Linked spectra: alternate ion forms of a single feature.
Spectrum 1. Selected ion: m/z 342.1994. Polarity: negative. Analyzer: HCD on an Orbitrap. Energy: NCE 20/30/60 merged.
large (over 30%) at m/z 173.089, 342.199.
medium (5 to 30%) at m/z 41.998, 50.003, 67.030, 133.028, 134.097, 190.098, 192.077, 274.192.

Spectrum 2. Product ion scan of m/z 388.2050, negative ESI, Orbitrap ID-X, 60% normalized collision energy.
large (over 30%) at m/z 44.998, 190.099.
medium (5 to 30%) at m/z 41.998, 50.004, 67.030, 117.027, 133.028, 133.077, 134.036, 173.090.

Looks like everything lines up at 343.2067 from 342.1994 as [M-H]-, 343.2068 from 388.2050 as [M+HCOO]- neutral.
{"formula": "C17H27F2N3O2", "fragments": "from the [M+HCOO]- precursor, 190.099 C10H12N3O-; 173.090 C8H11F2N2-; 133.077 C8H9N2-; 117.027 C4H3F2N2-; 41.998 CNO-", "smiles": "C1(O)(CNC(=O)c2cnn(CC(C)C)c2C(F)F)CCCCCC1"}
